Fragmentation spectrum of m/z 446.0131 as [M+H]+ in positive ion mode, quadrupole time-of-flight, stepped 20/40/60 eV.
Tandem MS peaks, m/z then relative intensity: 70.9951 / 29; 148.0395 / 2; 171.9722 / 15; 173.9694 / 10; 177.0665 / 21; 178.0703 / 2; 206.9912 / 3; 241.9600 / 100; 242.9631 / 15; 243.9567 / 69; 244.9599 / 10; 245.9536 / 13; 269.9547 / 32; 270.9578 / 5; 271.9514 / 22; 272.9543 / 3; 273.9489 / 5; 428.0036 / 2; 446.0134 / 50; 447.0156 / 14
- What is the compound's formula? C20H13Cl2N3O3S
- Which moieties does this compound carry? amide, imide, benzene ring, thiazole, aryl chloride
- Tentative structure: CN1C(=O)c2ccc(NC(=O)Cc3csc(-c4c(Cl)cccc4Cl)n3)cc2C1=O
